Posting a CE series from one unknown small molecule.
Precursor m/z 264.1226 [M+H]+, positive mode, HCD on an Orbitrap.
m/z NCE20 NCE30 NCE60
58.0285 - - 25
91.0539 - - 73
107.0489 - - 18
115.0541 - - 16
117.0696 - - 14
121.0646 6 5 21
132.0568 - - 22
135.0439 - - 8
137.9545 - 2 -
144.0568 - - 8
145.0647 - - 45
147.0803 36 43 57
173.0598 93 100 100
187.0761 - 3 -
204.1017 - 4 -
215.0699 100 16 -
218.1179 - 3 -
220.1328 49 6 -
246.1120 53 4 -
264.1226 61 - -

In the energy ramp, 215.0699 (C13H11O3+) starts as the base peak and 173.0598 (C11H9O2+) ends as it.
Main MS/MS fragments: 246.1120 C14H16NO3+, 220.1328 C13H18NO2+, 215.0699 C13H11O3+, 173.0598 C11H9O2+, 147.0803 C10H11O+, 145.0647 C10H9O+, 132.0568 C9H8O+, 121.0646 C8H9O+. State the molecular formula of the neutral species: C14H17NO4. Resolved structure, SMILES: COc1ccc(C2C(C(=O)O)CCC(=O)N2C)cc1.
